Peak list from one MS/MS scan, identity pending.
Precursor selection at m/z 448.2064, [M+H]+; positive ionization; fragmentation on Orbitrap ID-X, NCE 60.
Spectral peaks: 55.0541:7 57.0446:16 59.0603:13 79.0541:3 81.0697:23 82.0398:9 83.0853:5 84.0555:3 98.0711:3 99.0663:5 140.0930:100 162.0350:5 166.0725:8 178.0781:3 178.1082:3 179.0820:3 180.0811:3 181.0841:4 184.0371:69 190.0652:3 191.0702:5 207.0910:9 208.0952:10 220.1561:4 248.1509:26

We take [M+H]+, so the intact neutral weighs 448.2064 - 1.0073 = 447.1991 Da.
Candidate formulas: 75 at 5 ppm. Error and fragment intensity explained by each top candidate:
C21H24F3N7O -0.7 ppm, 98%
C19H29N9S2 +0.9 ppm, 95%
C16H30N7O6P -0.9 ppm, 94%
C17H30ClN7O5 -1.3 ppm, 93%
C16H30FN9OS2 -1.7 ppm, 96%
Most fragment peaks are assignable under C21H24F3N7O, so it is kept (-0.7 ppm, RDBE 12).
Explaining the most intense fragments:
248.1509 C12H18N5O+, loss of C9H7F3N2
207.0910 C14H11N2+, loss of C7H14F3N5O
184.0371 C9H5F3N+, loss of C12H20N6O
140.0930 C5H10N5+, loss of C16H15F3N2O
83.0853 C6H11+, loss of C15H14F3N7O
81.0697 C6H9+, loss of C15H16F3N7O
55.0541 C4H7+, loss of C17H18F3N7O
Fragment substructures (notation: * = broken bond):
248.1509 *C(=O)C1CCCC(Nc2nc(C)nc(NC)n2)C1
184.0371 *Cc1ccc(C#N)cc1C(F)(F)F
140.0930 *Nc1nc(C)nc(NC)n1
83.0853 *C1CCCC(*)C1
Annotation: CNc1nc(C)nc(NC2CCCC(C(=O)NCc3ccc(C#N)cc3C(F)(F)F)C2)n1, C21H24F3N7O
